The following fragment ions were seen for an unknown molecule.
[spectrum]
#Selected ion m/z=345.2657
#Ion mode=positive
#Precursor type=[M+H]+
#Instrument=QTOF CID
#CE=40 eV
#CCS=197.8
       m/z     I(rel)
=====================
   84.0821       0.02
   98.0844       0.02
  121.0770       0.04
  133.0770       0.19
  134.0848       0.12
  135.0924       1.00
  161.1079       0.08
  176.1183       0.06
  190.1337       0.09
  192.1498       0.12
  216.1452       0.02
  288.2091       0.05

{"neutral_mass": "344.2576", "precursor_ion": "C20H33N4O+", "fragments": "192.1498 C11H18N3+, 190.1337 C11H16N3+, 135.0924 C8H11N2+, 134.0848 C8H10N2+, 133.0770 C8H9N2+", "formula": "C20H32N4O", "rdbe": "7", "groups": "secondary amine, tertiary amine, pyridine, piperazine", "smiles": "CCOC1CC(NCc2ccc(N3CCN(C)CC3)nc2)C12CCC2"}
